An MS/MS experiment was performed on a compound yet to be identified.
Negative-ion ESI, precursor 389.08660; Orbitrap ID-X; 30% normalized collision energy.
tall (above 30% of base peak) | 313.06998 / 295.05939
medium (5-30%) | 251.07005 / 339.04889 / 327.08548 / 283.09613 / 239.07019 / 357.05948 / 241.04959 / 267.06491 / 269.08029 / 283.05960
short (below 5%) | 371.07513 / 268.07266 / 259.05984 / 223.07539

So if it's [M-H]-, the molecule itself is 389.08660 + 1.0073 = 390.0939 Da.
Accurate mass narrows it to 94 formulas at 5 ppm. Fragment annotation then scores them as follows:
C13H19N4O8P -0.4 ppm, 96%
C14H19ClN4O7 -0.9 ppm, 91%
C13H25ClFN2O4PS -1.7 ppm, 88%
C19H18O9 -3.1 ppm, 96%
Rather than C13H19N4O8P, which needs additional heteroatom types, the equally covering C19H18O9 is selected (-3.1 ppm, RDBE 11).
Observed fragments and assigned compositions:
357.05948 C18H13O8-, loss of methanol (CH4O)
339.04889 C18H11O7-, loss of CH6O2
327.08548 C18H15O6-, loss of CH2O3
313.06998 C17H13O6-, loss of C2H4O3
295.05939 C17H11O5-, loss of C2H6O4
283.09613 C17H15O4-, loss of C2H2O5
267.06491 C16H11O4-, loss of C3H6O5
Result: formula C19H18O9, SMILES COCc1c(O)c(C(=O)O)c(C)c2c1OC(=O)c1c(C)cc(O)c(CO)c1O2
What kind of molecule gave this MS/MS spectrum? Phenylpropanoids and polyketides / Depsides and depsidones
